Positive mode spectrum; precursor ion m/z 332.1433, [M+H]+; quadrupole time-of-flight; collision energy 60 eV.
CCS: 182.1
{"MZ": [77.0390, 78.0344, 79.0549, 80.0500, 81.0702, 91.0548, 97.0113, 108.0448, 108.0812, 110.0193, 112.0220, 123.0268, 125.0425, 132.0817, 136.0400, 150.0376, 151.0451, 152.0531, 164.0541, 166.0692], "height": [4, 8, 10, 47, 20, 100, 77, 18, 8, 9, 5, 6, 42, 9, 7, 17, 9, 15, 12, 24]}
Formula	C17H21N3O2S
Groups	amide; pyridine; thiazole
Smiles	Cc1nc2c(s1)CCCC2CN(C)C(=O)c1ccn(C)c(=O)c1
